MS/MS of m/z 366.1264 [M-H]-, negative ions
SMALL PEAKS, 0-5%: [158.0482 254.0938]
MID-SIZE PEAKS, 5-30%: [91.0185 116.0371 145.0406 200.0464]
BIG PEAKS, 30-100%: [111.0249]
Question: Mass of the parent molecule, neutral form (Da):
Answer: 367.1332
Question: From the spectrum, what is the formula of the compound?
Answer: C20H18FN3O3
Question: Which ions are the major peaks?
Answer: 254.0938 C14H12N3O2-; 200.0464 C10H6N3O2-; 145.0406 C8H5N2O-; 111.0249 C6H4FO-; 91.0185 C6H3O-
Question: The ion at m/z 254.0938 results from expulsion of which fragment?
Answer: C6H5FO
Question: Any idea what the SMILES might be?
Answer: n1[nH]c2ccccc2c(=O)c1C(=O)N1CCC(Oc2ccc(F)cc2)CC1
Question: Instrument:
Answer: Bruker timsTOF Pro 2
Question: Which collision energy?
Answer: 60 eV
Question: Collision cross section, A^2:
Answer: 280.1
